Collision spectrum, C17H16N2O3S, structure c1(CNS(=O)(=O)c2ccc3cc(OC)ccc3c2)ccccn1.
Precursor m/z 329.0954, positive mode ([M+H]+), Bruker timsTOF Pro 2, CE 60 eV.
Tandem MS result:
92.050 5 C6H6N+
102.047 7
113.039 3 C9H5+
114.047 43 C9H6+
127.055 20 C10H7+
128.063 22 C10H8+
130.042 9
142.042 100 C10H6O+
145.066 28 C10H9O+
157.066 43 C11H9O+
173.061 3
204.082 2
